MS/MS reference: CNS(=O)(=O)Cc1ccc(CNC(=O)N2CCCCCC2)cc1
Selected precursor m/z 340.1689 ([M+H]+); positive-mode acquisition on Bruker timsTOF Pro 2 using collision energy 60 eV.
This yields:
[{78.0465, 17} C6H6+, {91.0543, 19} C7H7+, {98.0967, 17} C6H12N+, {100.1122, 17} C6H14N+, {103.0547, 25} C8H7+, {104.0624, 100} C8H8+, {126.0917, 9} C7H12NO+]
